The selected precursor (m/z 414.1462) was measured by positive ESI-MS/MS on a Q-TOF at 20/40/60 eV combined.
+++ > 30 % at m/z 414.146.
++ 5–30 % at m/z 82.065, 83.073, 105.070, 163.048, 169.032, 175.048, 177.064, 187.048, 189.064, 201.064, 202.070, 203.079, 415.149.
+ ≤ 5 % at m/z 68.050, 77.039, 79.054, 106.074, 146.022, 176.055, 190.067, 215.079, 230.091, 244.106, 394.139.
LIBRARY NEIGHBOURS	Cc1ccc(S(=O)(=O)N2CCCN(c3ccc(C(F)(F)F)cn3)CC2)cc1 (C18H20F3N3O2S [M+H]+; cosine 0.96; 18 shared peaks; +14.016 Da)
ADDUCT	[M+H]+
NEUTRAL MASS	413.1385
FORMULA	C19H22F3N3O2S
FRAGMENTS	203.079 C9H10F3N2+, 201.064 C9H8F3N2+, 189.064 C8H8F3N2+, 187.048 C8H6F3N2+, 175.048 C7H6F3N2+, 105.070 C8H9+, 83.073 C5H9N+, 82.065 C5H8N+
GROUPS	sulfonamide, benzene ring, pyridine, trifluoromethyl
SMILES	N1(S(=O)(=O)c2ccc(C)c(C)c2)CCCN(c2ccc(C(F)(F)F)cn2)CC1
NAME	1-(3,4-dimethylbenzenesulfonyl)-4-[5-(trifluoromethyl)pyridin-2-yl]-1,4-diazepane
